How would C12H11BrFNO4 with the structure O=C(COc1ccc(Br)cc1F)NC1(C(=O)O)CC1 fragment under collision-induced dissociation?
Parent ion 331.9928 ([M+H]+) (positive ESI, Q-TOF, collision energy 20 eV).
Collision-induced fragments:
abundant [over 30%]: m/z 285.988 [C11H10BrFNO2+] 313.983 [C12H10BrFNO3+]
less abundant [5 to 30%]: m/z 97.053 [C5H7NO+] 187.063
low abundance [up to 5%]: m/z 131.073 159.069 202.950 [C7H5BrFO+] 207.070 [C11H10FNO2+] 237.987 265.981 [C11H9BrNO2+] 331.993 [C12H12BrFNO4+]
